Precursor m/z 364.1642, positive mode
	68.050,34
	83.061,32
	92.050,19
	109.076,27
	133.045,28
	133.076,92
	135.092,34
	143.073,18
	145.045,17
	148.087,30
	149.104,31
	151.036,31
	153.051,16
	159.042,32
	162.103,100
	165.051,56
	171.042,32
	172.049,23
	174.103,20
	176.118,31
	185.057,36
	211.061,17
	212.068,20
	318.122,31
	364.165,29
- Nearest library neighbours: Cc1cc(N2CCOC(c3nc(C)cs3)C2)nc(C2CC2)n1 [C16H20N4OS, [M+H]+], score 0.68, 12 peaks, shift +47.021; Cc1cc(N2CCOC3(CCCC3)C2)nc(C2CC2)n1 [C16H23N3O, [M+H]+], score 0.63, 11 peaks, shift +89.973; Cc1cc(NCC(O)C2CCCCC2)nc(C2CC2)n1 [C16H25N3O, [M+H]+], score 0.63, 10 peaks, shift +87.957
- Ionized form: [M+H]+
- Identify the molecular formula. C19H20F3N3O
- Which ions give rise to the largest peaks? 185.057 C10H8F3+; 165.051 C10H7F2+; 162.103 C9H12N3+; 135.092 C8H11N2+; 133.076 C8H9N2+
- 2D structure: n1c(C)cc(N2CCOC(c3ccc(C(F)(F)F)cc3)C2)nc1C1CC1
- Instrument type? Bruker timsTOF Pro 2
- Collision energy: 60 eV
- Collision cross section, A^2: 190.9
